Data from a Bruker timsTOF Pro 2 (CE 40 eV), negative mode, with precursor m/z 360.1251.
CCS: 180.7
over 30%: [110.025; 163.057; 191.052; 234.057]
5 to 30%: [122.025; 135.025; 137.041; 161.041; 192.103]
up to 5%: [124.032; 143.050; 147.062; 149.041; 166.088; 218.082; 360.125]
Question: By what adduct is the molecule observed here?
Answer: [M-H]-
Question: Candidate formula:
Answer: C19H20FNO5
Question: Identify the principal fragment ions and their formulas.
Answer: 191.052 C11H8FO2-, 163.057 C10H8FO-, 110.025 C5H4NO2-
Question: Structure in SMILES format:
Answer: O=C(NCC1(C(=O)O)CCCC1)c1ccc(COc2ccc(F)cc2)o1
Question: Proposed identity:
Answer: 1-[({5-[(4-fluorophenoxy)methyl]furan-2-yl}formamido)methyl]cyclopentane-1-carboxylic acid
